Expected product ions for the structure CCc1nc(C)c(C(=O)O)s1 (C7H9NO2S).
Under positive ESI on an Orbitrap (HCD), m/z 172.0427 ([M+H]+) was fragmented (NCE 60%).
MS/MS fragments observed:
INTENSE, above 30% of base peak:
44.9792, 73.0103, 113.0291
MODERATE, 5-30%:
56.0492, 68.0491, 69.9868, 70.9947, 72.0025, 100.0213, 128.0527, 157.0191
FAINT, below 5%:
42.0337, 87.0134, 94.0649, 111.0135, 112.0213, 139.0087
